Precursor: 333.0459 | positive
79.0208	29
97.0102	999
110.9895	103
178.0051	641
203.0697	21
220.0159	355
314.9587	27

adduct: [M+H]+
formula: C16H13ClN2O2S
precursor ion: C16H14ClN2O2S+
fragments: 220.0159 C11H7ClNO2+; 178.0051 C9H5ClNO+; 97.0102 C5H5S+
smiles: s1ccc(CNC(=O)c2c(-c3ccccc3Cl)noc2C)c1
instrument: Orbitrap ID-X
collision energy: 30% (normalized)
